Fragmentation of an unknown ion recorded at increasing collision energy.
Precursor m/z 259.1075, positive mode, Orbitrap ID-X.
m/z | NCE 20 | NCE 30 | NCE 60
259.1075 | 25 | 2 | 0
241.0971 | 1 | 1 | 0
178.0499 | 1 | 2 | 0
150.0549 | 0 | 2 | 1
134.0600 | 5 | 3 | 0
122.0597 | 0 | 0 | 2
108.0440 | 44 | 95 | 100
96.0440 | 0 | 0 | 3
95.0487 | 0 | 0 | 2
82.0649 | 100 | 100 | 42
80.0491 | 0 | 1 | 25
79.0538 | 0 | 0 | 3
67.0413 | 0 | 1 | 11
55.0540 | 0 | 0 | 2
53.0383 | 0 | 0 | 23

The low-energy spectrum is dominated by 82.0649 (C5H8N+), the high-energy spectrum by 108.0440 (C6H6NO+).
Q: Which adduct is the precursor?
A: [M+H]+
Q: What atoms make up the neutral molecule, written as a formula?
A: C14H14N2O3
Q: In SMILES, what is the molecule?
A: Cc1cc(NC(=O)c2cccn2C)ccc1C(=O)O
Q: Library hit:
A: 2-methyl-4-(1-methyl-1H-pyrrole-2-amido)benzoic acid
